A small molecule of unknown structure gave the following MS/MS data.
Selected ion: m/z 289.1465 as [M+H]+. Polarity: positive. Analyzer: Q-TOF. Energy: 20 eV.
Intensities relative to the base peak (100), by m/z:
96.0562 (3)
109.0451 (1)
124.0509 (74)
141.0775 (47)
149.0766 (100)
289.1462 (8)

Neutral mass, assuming [M+H]+: 289.1465 - 1.0073 = 288.1392 Da.
10 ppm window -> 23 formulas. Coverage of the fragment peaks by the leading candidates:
C12H18F2N4O2 -1.9 ppm, 100%
C15H17FN4O +2.0 ppm, 100%
C12H21FN4OS -9.7 ppm, 100%
C15H17FN4O and C12H18F2N4O2 explain the fragments about equally well. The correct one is C15H17FN4O (+2.0 ppm, RDBE 9).
Formulas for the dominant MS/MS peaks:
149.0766 C10H10F+, loss of C5H8N4O
141.0775 C5H9N4O+, loss of C10H9F
124.0509 C5H6N3O+, loss of C10H12FN
96.0562 C4H6N3+, loss of C11H12FNO
Verdict: N-[(1R)-7-fluoro-1,2,3,4-tetrahydronaphthalen-1-yl]-3-(4H-1,2,4-triazol-3-yl)propanamide, formula C15H17FN4O, SMILES O=C(CCc1nnc[nH]1)NC1CCCc2ccc(F)cc21.
